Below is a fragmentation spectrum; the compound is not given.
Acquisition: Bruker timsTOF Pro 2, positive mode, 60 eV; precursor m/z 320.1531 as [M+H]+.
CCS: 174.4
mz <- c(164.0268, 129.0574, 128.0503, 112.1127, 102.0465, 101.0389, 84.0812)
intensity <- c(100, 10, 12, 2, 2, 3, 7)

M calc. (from [M+H]+): 320.1531 - 1.0073 = 319.1458 Da
34 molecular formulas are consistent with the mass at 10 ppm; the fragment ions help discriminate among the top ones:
C17H22ClN3O +2.1 ppm, 100%
C15H21N5OS -2.7 ppm, 100%
C18H17N5O +7.9 ppm, 100%
C20H18FN3 -8.3 ppm, 100%
Fragments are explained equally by C17H22ClN3O and C18H17N5O; identified formula C17H22ClN3O (+2.1 ppm, RDBE 8).
Going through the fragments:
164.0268 C9H7ClN+, loss of C8H16N2O
129.0574 C9H7N+, loss of C8H16ClN2O
128.0503 C9H6N+, loss of C8H17ClN2O
84.0812 C5H10N+, loss of C12H13ClN2O
Proposed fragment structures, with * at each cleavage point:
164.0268 *Cc1c[nH]c2ccc(Cl)cc12
129.0574 *Cc1c[nH]c2ccc(*)cc12
128.0503 *Cc1c[nH]c2ccc(*)cc12
The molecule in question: 2-(5-chloro-1H-indol-3-yl)-N-[(1R,2R)-2-(dimethylamino)cyclopentyl]acetamide (C17H22ClN3O), SMILES CN(C)C1CCCC1NC(=O)Cc1c[nH]c2ccc(Cl)cc12.
Isomeric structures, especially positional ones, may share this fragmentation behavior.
